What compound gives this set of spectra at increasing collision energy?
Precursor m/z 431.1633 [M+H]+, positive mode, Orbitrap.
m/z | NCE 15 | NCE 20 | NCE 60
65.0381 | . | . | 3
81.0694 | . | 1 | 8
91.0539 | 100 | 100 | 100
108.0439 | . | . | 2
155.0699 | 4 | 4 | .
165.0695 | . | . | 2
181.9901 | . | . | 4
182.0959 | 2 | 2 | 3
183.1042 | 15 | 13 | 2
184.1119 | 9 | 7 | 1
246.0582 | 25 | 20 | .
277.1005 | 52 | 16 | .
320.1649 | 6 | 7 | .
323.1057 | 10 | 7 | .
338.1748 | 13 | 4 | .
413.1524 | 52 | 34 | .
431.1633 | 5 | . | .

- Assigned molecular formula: C22H26N2O5S
- Which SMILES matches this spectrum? CN(Cc1ccccc1)S(=O)(=O)c1ccc(NC(=O)C2CCCCC2C(=O)O)cc1
- Any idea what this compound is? 2-[(4-{[benzyl(methyl)amino]sulfonyl}anilino)carbonyl]cyclohexanecarboxylic acid
